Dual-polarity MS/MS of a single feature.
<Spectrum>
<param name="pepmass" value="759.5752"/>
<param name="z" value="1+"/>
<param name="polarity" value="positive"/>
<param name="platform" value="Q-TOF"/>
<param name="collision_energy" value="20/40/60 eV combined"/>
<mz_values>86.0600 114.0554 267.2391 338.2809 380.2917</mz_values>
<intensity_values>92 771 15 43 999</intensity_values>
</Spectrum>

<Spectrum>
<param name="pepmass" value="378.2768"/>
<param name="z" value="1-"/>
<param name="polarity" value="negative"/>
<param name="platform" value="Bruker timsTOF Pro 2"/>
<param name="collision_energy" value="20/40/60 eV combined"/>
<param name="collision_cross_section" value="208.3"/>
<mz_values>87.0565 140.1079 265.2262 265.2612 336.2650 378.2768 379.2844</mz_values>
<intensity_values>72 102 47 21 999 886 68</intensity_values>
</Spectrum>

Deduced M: 379.2840 from 759.5752 as [2M+H]+, 379.2841 from 378.2768 as [M-H]-.
{"formula": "C21H37N3O3", "fragments": "from the [2M+H]+ precursor, 380.2917 C21H38N3O3+; 338.2809 C19H36N3O2+; 114.0554 C5H8NO2+; 86.0600 C4H8NO+", "smiles": "CC(=O)N(C)CC(=O)NCC1CCC(CNC(=O)C2CCC(C)CC2)CC1"}
